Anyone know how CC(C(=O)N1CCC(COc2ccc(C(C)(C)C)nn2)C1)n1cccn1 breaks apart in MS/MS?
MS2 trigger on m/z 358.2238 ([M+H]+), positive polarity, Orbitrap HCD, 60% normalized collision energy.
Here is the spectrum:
56.0492 0.02 (C3H6N+), 67.0539 0.02 (C5H7+), 68.0491 0.03 (C4H6N+), 82.0648 0.09 (C5H8N+), 84.0805 0.22 (C5H10N+), 95.0601 1.00 (C5H7N2+), 110.0962 0.13 (C7H12N+), 152.1180 0.02 (C8H14N3+), 153.1021 0.07 (C8H13N2O+), 236.1762 0.02 (C13H22N3O+)
